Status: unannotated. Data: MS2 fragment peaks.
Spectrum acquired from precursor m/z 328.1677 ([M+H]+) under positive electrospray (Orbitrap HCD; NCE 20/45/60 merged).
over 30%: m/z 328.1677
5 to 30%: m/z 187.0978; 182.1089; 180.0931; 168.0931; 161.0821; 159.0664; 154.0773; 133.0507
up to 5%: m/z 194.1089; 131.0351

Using [M+H]+, the arithmetic 328.1677 - 1.0073 gives 327.1604 Da for M.
5 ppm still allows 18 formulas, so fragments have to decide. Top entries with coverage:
C9H26N7O2PS -0.6 ppm, 50%
C16H18FN7 -1.1 ppm, 100%
C18H21F4N -1.8 ppm, 63%
C11H21N9OS +4.4 ppm, 62%
C13H19F2N7O -4.6 ppm, 100%
Equal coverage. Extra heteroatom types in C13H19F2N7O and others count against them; C16H18FN7 stands (-1.1 ppm, RDBE 11).
Product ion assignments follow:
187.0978 C10H11N4+, loss of C6H8FN3
161.0821 C8H9N4+, loss of C8H10FN3
159.0664 C8H7N4+, loss of C8H12FN3
154.0773 C7H9FN3+, loss of C9H10N4
133.0507 C6H5N4+, loss of C10H14FN3
Fragments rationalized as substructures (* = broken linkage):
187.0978 *CCCN(CC*)c1nccc(C#N)n1
These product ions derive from c1(C#N)ccnc(N2CCCN(c3ncnc(CC)c3F)CC2)n1, molecular formula C16H18FN7.
